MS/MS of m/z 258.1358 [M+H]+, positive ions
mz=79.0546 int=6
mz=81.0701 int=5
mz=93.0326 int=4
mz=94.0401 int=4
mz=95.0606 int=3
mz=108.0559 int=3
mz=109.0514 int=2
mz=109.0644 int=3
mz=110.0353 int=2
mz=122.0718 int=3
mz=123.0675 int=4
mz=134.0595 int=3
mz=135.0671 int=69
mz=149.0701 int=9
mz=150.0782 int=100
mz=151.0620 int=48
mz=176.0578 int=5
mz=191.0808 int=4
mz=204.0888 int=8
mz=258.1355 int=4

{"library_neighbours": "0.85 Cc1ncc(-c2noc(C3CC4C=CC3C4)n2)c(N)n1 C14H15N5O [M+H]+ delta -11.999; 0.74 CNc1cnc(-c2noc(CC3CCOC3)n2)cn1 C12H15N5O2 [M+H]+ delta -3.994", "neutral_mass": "257.1277", "formula": "C13H15N5O", "precursor_ion": "C13H16N5O+", "smiles": "c1(N)nc(C)ncc1-c1noc(C2CC2C2CC2)n1", "instrument": "Bruker timsTOF Pro 2", "collision_energy": "40 eV", "ccs": "163.7"}
